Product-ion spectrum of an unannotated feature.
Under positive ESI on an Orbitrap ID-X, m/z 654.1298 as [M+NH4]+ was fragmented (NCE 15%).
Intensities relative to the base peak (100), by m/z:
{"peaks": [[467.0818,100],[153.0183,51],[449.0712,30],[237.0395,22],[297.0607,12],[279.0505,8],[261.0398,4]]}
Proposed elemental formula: C27H24O18. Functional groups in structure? ester; phenol; alcohol; glycoside; benzene ring. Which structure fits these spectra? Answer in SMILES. O(C(=O)c1cc(O)c(O)c(O)c1)C1C(OC(=O)c2cc(O)c(O)c(O)c2)OC(COC(=O)c2cc(O)c(O)c(O)c2)C(O)C1O. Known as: 1,2,6-Trigalloylglucose.
